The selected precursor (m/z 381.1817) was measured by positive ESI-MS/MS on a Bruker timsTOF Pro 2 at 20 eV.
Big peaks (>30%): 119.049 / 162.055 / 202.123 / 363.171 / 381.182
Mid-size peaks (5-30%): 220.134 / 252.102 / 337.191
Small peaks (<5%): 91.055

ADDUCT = [M+H]+
FORMULA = C22H24N2O4
SMILES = O=c1[nH]c2c(cc1C(=O)OCc1cccc(C(=O)N3CCCCC3)c1)CCC2
